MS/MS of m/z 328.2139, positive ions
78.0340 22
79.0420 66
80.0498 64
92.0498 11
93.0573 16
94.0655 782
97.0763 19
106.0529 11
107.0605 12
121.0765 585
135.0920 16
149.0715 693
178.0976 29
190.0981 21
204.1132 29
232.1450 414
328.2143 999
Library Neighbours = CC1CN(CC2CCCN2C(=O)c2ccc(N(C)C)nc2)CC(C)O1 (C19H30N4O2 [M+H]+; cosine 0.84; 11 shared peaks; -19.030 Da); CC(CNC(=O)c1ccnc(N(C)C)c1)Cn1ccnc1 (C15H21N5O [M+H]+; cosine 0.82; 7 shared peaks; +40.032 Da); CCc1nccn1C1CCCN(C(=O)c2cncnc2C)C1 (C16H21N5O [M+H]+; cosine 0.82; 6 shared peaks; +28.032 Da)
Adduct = [M+H]+
Formula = C18H25N5O
Precursor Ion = C18H26N5O+
Fragments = 232.1450 C13H18N3O+, 149.0715 C8H9N2O+, 121.0765 C7H9N2+, 94.0655 C6H8N+, 79.0420 C5H5N+
Smiles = Cc1cc(C)n(C2CCCN(C(=O)c3ccnc(N(C)C)c3)C2)n1
Instrument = Bruker timsTOF Pro 2
Collision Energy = stepped 20/40/60 eV
Ccs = 181.2
